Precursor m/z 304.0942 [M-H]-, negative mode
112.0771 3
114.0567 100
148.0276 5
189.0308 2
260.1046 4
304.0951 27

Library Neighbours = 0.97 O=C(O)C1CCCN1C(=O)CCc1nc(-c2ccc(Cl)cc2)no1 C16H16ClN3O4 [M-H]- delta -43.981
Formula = C14H15N3O5
Smiles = O=C(O)C1CCCN1C(=O)CCc1nc(-c2ccoc2)no1
Instrument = Bruker timsTOF Pro 2
Collision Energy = stepped 20/40/60 eV
Ccs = 177.2
